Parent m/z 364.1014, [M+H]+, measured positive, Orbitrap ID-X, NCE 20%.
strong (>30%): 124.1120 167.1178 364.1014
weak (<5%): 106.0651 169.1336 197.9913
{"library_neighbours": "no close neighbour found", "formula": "C17H22BrN3O", "precursor_ion": "C17H23BrN3O+", "fragments": "169.1336 C9H17N2O+, 167.1178 C9H15N2O+, 124.1120 C8H14N+", "rdbe": "8", "smiles": "CC1CN(C2CC2)CC1NC(=O)N1Cc2ccc(Br)cc2C1", "name": "5-bromo-N-(1-cyclopropyl-4-methylpyrrolidin-3-yl)-2,3-dihydro-1H-isoindole-2-carboxamide"}
